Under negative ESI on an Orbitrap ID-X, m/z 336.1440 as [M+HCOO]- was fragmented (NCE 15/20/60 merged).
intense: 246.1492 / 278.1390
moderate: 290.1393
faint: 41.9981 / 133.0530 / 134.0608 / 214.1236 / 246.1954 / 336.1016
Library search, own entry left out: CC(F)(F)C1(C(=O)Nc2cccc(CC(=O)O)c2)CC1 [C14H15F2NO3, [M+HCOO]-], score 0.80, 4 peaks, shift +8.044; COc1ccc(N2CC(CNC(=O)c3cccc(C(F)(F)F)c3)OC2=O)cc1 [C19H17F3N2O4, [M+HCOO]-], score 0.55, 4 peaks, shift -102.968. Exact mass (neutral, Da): 291.1471. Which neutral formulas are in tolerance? C11H22ClN5O2 (-1.4 ppm), C14H23F2NOS (-3.6 ppm), C14H20F3NO2 (+4.1 ppm), C16H21NO4 (-4.3 ppm), C12H17N7O2 (+4.9 ppm); 10 CHNOPSFCl formulas within 5 ppm. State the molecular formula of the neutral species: C16H21NO4. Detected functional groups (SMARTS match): carboxylic acid, amide, methoxy, benzene ring. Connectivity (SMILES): COC1CCCCC1NC(=O)c1cccc(CC(=O)O)c1.
